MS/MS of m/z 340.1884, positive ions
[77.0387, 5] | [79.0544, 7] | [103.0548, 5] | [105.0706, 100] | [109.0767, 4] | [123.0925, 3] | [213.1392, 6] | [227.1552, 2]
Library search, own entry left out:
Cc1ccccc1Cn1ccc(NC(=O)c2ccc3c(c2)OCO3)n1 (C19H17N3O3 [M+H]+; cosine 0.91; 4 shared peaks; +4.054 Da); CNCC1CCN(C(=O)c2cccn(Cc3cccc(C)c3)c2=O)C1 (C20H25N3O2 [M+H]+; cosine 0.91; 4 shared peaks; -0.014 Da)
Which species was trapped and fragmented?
[M+H]+
Based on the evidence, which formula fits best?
C17H21N7O
What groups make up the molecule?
amide, benzene ring, pyrazole
What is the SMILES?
Cc1ccc(Cn2nc(C)c(CCC(=O)Nc3nnn[nH]3)c2C)cc1
Name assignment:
3-{3,5-dimethyl-1-[(4-methylphenyl)methyl]-1H-pyrazol-4-yl}-N-(1H-1,2,3,4-tetrazol-5-yl)propanamide
Instrument:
Bruker timsTOF Pro 2
Which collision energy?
40 eV
Collision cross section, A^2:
178.6
